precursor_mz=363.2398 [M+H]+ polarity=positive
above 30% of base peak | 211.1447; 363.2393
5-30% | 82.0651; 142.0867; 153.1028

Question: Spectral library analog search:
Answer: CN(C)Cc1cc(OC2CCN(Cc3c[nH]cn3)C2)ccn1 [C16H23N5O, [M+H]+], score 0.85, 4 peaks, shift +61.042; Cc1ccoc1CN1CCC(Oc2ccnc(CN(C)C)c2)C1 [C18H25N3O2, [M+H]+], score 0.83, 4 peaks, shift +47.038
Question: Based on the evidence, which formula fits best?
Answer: C19H30N4O3
Question: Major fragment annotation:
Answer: 211.1447 C11H19N2O2+; 153.1028 C8H13N2O+; 142.0867 C7H12NO2+; 82.0651 C5H8N+
Question: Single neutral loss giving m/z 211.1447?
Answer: C8H12N2O
Question: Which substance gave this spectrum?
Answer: 3-[3-({2-[(dimethylamino)methyl]pyridin-4-yl}oxy)pyrrolidin-1-yl]-1-(morpholin-4-yl)propan-1-one
Question: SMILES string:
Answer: CN(C)Cc1cc(OC2CCN(CCC(=O)N3CCOCC3)C2)ccn1
Question: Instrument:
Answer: Bruker timsTOF Pro 2
Question: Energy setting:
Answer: 20 eV
Question: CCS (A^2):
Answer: 183.3
